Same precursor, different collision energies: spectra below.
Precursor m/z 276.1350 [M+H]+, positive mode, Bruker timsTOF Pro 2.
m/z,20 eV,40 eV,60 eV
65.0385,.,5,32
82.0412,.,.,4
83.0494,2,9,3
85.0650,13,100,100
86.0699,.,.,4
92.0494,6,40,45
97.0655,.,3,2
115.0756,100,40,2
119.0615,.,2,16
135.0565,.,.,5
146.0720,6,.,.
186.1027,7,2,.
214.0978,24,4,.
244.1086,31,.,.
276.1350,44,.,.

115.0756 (C6H11O2+) dominates at low energy and 85.0650 (C5H9O+) at high energy.
fragments	244.1086 C13H14N3O2+, 214.0978 C12H12N3O+, 119.0615 C7H7N2+, 115.0756 C6H11O2+, 92.0494 C6H6N+, 85.0650 C5H9O+, 65.0385 C5H5+
formula	C14H17N3O3
smiles	COC1(c2nc(-c3cccc(C)n3)no2)CCOCC1
name	2-[5-(4-methoxyoxan-4-yl)-1,2,4-oxadiazol-3-yl]-6-methylpyridine
